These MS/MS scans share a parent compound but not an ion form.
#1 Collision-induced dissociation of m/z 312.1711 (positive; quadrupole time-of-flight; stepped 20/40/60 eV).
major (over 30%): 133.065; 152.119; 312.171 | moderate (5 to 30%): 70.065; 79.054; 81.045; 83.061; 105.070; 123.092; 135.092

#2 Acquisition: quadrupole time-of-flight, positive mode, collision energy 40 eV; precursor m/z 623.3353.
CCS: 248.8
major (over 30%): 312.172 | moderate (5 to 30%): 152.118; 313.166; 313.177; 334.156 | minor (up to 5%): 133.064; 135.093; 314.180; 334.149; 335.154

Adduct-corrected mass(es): 311.1638 from 312.1711 as [M+H]+; 311.1640 from 623.3353 as [2M+H]+.
Q: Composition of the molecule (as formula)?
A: C18H21N3O2
Q: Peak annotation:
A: from the [2M+H]+ precursor, 312.172 C18H22N3O2+; 152.118 C8H14N3+
Q: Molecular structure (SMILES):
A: O=C(Cc1ccc2c(c1)CCO2)N1CCCC(c2ccn[nH]2)C1
